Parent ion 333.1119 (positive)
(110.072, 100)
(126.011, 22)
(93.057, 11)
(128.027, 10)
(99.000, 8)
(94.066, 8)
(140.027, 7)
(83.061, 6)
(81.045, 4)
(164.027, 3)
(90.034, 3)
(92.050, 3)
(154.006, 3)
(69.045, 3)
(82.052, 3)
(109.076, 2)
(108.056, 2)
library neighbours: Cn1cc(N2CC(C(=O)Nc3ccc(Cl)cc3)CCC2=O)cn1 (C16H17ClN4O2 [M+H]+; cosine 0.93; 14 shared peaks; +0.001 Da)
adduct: [M+H]+
candidate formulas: C13H17F5O4 (-0.2 ppm), C16H17ClN4O2 (+1.9 ppm), C16H19F3O2S (-3.5 ppm), C15H22Cl2N2O2 (-3.6 ppm); 81 CHNOPSFCl formulas within 10 ppm
formula: C16H17ClN4O2
precursor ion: C16H18ClN4O2+
smiles: c1(Cl)ccccc1NC(=O)C1CCC(=O)N(c2cnn(C)c2)C1
instrument: Bruker timsTOF Pro 2
collision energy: 60 eV
ccs: 181.5
